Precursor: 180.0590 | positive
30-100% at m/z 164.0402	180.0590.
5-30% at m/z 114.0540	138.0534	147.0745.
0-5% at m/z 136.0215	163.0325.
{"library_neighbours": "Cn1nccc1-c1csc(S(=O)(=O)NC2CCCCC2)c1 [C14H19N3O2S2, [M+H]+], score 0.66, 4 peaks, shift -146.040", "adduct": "[M+H]+", "formula": "C8H9N3S", "precursor_ion": "C8H10N3S+", "rdbe": "6", "groups": "benzene ring; thiazole", "smiles": "Cn1c(=NN)sc2ccccc21", "name": "Besthorn's hydrazone", "instrument": "Orbitrap ID-X", "collision_energy": "NCE 20"}
